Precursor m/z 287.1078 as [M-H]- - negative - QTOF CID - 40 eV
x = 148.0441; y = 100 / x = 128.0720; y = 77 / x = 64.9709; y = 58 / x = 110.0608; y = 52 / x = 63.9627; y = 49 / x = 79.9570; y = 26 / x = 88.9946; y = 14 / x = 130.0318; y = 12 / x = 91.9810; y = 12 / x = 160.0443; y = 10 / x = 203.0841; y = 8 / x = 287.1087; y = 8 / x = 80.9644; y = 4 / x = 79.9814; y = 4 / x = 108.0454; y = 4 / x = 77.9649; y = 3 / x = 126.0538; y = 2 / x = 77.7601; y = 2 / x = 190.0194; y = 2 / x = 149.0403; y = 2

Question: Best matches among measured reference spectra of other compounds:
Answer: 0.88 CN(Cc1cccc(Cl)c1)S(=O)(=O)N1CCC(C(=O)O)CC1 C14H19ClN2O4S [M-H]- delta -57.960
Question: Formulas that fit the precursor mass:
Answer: C20H16O2 (+0.2 ppm), C12H17F5O2 (+0.7 ppm), C12H20N2O4S (+2.4 ppm), C16H12N6 (+9.5 ppm); 36 CHNOPSFCl formulas within 10 ppm
Question: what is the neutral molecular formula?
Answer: C12H20N2O4S
Question: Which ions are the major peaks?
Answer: 148.0441 C5H10NO2S-, 128.0720 C6H10NO2-, 64.9709 HO2S-
Question: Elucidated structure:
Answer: C=CCN(CC=C)S(=O)(=O)N1CCC(C(=O)O)CC1
Question: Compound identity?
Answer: 1-[bis(prop-2-en-1-yl)sulfamoyl]piperidine-4-carboxylic acid
